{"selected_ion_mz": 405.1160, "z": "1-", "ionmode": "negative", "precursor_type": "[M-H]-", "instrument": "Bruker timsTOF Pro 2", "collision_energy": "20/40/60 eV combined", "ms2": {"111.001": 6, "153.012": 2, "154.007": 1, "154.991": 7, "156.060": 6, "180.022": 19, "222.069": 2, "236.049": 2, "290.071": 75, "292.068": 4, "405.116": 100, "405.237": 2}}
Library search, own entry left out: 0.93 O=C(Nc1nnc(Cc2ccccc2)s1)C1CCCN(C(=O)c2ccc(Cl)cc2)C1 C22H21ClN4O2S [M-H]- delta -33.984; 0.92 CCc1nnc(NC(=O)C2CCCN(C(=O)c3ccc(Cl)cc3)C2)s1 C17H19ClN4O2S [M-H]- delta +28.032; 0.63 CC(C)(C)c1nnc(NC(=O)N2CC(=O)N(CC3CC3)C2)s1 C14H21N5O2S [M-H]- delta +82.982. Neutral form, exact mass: 406.1230. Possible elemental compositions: C19H23ClN4O2S (+0.6 ppm), C12H23ClN10S2 (-1.1 ppm), C17H14N10O3 (-4.3 ppm), C16H29ClF2O3S2 (+4.4 ppm); 183 CHNOPSFCl formulas within 10 ppm. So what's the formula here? C19H23ClN4O2S. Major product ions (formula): 180.022 C9H7ClNO-, 156.060 C6H10N3S-, 111.001 C6H4Cl-. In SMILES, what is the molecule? CC(C)Cc1nnc(NC(=O)C2CCCN(C(=O)c3ccc(Cl)cc3)C2)s1.
